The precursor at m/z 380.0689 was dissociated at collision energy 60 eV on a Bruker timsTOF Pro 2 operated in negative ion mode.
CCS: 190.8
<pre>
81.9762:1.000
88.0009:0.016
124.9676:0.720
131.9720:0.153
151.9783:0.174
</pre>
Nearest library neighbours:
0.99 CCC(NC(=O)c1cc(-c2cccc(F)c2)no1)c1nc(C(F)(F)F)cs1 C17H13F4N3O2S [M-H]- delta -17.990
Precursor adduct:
[M-H]-
Identify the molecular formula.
C17H14F3N3O2S
Looking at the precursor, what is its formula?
C17H13F3N3O2S-
Determine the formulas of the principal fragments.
151.9783 C4HF3NS-, 131.9720 C4F2NS-, 81.9762 C3NS-
Annotated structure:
CCC(NC(=O)c1cc(-c2ccccc2)no1)c1nc(C(F)(F)F)cs1
